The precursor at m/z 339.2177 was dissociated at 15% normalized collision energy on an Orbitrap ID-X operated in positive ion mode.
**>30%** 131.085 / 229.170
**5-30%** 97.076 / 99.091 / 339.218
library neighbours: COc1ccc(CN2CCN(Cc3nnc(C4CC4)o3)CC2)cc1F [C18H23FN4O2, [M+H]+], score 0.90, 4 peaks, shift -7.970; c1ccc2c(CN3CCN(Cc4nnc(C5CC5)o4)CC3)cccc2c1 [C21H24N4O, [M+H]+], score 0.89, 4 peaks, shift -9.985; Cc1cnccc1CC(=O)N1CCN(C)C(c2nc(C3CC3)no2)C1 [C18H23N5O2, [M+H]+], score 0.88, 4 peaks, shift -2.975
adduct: [M+H]+
neutral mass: 338.2107
formula: C20H26N4O
rdbe: 10
groups: tertiary amine; benzene ring; piperazine
smiles: CC(=Cc1ccccc1)CN1CCN(C)C(c2nc(C3CC3)no2)C1
name: 2-(3-cyclopropyl-1,2,4-oxadiazol-5-yl)-1-methyl-4-(2-methyl-3-phenylprop-2-en-1-yl)piperazine
